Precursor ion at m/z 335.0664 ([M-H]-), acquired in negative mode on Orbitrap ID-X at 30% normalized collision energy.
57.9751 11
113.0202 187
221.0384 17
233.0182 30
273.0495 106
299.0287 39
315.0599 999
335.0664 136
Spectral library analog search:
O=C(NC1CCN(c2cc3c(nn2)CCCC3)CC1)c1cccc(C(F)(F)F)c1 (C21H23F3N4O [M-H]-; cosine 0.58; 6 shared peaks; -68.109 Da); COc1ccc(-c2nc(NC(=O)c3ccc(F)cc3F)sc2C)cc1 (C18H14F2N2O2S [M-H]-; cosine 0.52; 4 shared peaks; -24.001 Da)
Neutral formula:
C16H14F2N2O2S
Annotated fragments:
315.0599 C16H12FN2O2S-; 299.0287 C15H8FN2O2S-; 273.0495 C14H10FN2OS-; 113.0202 C6H3F2-
Identify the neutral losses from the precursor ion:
FH (hydrogen fluoride) to 315.0599
Enter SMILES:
CC1(C)CC(=O)c2sc(NC(=O)c3c(F)cccc3F)nc2C1
